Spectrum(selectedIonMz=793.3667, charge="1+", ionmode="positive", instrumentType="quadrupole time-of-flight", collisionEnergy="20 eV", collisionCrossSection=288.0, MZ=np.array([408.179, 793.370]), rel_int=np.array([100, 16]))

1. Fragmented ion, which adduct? [2M+Na]+
2. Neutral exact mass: 385.1889
3. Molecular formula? C22H27NO5
4. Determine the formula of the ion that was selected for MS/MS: C44H54N2NaO10+
